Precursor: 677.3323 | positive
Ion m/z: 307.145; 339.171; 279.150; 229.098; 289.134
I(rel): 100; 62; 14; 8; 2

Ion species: [2M+H]+
Formula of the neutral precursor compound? C20H22N2O3
What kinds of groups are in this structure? amide, lactam, methoxy, benzene ring
Compound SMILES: N(C(=O)C(C)(OC)c1ccccc1)c1ccc2c(c1)CCCC(=O)N2
MS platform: Bruker timsTOF Pro 2
Which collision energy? 40 eV
CCS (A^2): 266.4
